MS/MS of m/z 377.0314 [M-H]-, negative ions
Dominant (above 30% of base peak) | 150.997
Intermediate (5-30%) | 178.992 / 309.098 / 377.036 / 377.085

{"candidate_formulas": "C16H9F3N4O2S (-3.1 ppm), C18H12F2O5S (+3.5 ppm), C15H11ClN4O6 (+5.2 ppm), C13H13ClF2N4O3S (+5.8 ppm); 201 CHNOPSFCl formulas within 10 ppm", "formula": "C16H9F3N4O2S", "fragments": "150.997 C6H3N2OS-", "name": "3-({3-[4-(trifluoromethyl)phenyl]-1,2,4-oxadiazol-5-yl}methyl)-3H,4H-thieno[2,3-d]pyrimidin-4-one", "smiles": "O=c1c2ccsc2ncn1Cc1nc(-c2ccc(C(F)(F)F)cc2)no1", "instrument": "Bruker timsTOF Pro 2", "collision_energy": "20 eV", "ccs": "257.9"}
